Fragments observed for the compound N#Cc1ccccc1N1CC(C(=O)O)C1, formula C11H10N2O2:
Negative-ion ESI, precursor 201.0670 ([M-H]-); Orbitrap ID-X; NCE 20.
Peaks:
m/e;height
41.0029;100
71.0134;55
102.0345;15
116.0375;5
117.0454;11
130.0656;8
141.0453;3
155.0609;3
157.0765;90
171.0558;93
201.0662;74
